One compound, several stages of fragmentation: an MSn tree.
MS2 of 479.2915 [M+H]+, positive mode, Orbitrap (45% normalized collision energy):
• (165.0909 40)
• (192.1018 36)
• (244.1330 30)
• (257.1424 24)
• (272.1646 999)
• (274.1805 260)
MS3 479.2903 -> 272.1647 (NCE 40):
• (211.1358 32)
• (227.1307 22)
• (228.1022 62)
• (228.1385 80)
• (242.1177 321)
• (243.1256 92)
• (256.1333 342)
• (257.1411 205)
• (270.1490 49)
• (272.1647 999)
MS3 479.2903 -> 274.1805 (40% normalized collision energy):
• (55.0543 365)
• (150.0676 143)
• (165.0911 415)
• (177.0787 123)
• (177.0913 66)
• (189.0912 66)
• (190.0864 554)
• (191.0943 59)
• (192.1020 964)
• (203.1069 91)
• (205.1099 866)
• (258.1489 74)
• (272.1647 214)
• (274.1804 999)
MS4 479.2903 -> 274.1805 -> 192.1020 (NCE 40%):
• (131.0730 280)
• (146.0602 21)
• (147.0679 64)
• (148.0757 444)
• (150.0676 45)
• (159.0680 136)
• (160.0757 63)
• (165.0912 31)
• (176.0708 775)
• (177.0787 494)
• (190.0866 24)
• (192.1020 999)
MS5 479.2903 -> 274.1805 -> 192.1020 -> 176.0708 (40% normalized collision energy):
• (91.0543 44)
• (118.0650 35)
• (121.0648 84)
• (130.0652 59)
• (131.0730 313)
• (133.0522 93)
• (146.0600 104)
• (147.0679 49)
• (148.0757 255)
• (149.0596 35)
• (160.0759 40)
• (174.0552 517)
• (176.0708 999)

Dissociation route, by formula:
C29H39N2O4+ -(C12H17NO2)-> C17H22NO2+
C29H39N2O4+ -(C12H15NO2)-> C17H24NO2+ -(C6H10)-> C11H14NO2+ -(CH4)-> C10H10NO2+
Candidate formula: C29H38N2O4
Top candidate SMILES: CCC1CN2CCc3cc(OC)c(OC)cc3C2CC1CC1=NCCc2cc(OC)c(OC)cc21
